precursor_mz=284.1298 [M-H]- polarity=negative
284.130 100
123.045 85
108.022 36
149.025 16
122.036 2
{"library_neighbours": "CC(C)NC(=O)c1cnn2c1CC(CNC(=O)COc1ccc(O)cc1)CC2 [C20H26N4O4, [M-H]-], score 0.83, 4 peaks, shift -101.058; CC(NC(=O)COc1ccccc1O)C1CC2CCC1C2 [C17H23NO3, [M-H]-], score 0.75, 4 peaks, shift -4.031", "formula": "C17H19NO3", "fragments": "149.025 C8H5O3-; 123.045 C7H7O2-; 108.022 C6H4O2-", "smiles": "O=C(COc1ccc(O)cc1)NCCCc1ccccc1", "instrument": "Bruker timsTOF Pro 2", "collision_energy": "20 eV", "ccs": "168.9"}
